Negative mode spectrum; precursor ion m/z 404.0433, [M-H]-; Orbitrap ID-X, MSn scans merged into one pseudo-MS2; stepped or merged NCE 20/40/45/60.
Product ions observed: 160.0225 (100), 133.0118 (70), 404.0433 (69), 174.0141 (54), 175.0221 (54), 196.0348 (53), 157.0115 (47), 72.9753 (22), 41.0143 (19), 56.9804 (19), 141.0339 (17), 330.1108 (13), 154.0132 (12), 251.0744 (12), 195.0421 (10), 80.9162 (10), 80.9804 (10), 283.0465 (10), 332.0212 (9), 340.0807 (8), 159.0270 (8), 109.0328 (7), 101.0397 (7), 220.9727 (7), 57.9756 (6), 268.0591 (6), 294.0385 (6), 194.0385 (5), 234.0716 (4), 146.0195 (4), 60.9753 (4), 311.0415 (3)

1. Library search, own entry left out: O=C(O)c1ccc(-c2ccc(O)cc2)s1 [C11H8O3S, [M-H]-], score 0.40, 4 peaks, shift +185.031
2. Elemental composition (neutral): C19H16FNO4S2
3. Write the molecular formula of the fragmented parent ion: C19H15FNO4S2-
4. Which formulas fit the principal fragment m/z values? 175.0221 C10H7OS-; 174.0141 C10H6OS-; 157.0115 C10H5S-
5. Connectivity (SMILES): CCOC(=O)c1scc(-c2ccccc2)c1S(=O)(=O)Nc1ccccc1F
